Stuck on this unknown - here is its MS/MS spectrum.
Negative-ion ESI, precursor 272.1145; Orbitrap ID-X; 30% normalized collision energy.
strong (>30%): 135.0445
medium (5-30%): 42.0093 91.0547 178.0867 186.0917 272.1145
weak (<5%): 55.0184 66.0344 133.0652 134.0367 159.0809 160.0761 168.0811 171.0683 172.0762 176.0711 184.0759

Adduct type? [M-H]-
Mass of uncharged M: 273.1226
Which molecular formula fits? C13H15N5O2
Propose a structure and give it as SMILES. Cc1ccc(C(=O)N2CCOC(c3nn[nH]n3)C2)cc1
